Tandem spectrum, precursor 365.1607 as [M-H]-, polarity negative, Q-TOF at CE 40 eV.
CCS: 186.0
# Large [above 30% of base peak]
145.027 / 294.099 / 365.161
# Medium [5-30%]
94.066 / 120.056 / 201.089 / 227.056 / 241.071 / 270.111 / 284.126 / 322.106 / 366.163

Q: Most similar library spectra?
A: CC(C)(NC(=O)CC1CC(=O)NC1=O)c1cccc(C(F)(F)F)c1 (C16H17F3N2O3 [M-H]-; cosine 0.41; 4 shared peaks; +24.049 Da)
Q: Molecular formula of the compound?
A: C18H21F3N4O
Q: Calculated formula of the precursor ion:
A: C18H20F3N4O-
Q: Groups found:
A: amide; benzene ring; trifluoromethyl
Q: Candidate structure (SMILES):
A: CCCC(NC(=O)C1CCc2[nH]nnc2C1)c1cccc(C(F)(F)F)c1
